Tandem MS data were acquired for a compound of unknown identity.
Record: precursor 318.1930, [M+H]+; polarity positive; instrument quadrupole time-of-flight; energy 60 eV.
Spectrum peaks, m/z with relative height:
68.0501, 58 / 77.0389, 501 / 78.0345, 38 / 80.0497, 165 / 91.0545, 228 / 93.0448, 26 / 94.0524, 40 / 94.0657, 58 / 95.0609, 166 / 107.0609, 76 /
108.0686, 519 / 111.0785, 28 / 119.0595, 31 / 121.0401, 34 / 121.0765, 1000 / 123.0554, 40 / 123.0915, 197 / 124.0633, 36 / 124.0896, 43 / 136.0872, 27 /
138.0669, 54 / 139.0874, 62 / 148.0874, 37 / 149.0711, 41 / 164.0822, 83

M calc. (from [M+H]+): 318.1930 - 1.0073 = 317.1857 Da
Mass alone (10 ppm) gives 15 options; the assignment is C16H23N5O2, error +1.7 ppm, RDBE 8.
The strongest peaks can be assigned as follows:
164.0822 C8H10N3O+, loss of C8H14N2O
139.0874 C7H11N2O+, loss of C9H13N3O
123.0915 C7H11N2+, loss of C9H13N3O2
121.0765 C7H9N2+, loss of C9H15N3O2
108.0686 C6H8N2+, loss of C10H16N3O2
107.0609 C6H7N2+, loss of C10H17N3O2
95.0609 C5H7N2+, loss of C11H17N3O2
94.0657 C6H8N+, loss of C10H16N4O2
80.0497 C5H6N+, loss of C11H18N4O2
Pretty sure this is 3-ethyl-N-[1-(2-methoxyethyl)-3,5-dimethyl-1H-pyrazol-4-yl]-6-methylpyridazine-4-carboxamide, C16H23N5O2, SMILES CCc1nnc(C)cc1C(=O)Nc1c(C)nn(CCOC)c1C.
